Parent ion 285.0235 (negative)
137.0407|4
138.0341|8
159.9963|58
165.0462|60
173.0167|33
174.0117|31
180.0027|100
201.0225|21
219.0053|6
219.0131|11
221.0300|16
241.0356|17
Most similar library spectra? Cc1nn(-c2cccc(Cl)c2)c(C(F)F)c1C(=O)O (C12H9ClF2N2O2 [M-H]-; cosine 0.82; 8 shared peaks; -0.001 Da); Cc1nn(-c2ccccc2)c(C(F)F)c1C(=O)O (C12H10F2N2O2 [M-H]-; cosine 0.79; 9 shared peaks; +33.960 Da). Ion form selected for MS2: [M-H]-. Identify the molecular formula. C12H9ClF2N2O2. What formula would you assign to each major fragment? 201.0225 C11H6ClN2-, 174.0117 C10H5ClN-, 173.0167 C6H3F2N2O2-. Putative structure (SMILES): Cc1nn(-c2ccccc2Cl)c(C(F)F)c1C(=O)O. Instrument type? Bruker timsTOF Pro 2. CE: 40 eV. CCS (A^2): 160.7.
